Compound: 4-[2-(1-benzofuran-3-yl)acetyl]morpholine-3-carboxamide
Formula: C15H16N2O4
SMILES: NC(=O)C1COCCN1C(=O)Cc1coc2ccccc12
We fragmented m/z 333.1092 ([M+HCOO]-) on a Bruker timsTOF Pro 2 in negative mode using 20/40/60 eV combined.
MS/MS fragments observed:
30-100%: 157.029, 287.104. 5-30%: 129.034, 129.066, 175.041.
Ion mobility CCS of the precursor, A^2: 172.9
